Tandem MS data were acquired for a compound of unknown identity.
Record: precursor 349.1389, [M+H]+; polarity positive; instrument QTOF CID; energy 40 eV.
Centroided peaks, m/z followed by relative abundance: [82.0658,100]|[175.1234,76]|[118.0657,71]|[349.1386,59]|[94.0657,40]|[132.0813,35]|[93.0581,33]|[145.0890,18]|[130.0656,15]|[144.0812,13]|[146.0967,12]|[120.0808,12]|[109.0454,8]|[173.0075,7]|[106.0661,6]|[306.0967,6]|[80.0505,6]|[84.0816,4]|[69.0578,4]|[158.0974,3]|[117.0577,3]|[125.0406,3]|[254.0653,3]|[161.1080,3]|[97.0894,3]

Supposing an [M+H]+ ion, M works out to 349.1389 - 1.0073 = 348.1316 Da.
Taking C18H21FN2O2S from the 83 candidates at 10 ppm (+2.4 ppm error, RDBE 9).
Proposed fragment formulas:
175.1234 C11H15N2+, loss of C7H7FO2S
145.0890 C10H11N+, loss of C8H11FNO2S
132.0813 C9H10N+, loss of C9H12FNO2S
130.0656 C9H8N+, loss of C9H14FNO2S
82.0658 C5H8N+, loss of C13H14FNO2S
Output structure Cc1cccc(S(=O)(=O)N2CCC(Cc3cccnc3)CC2)c1F, formula C18H21FN2O2S.
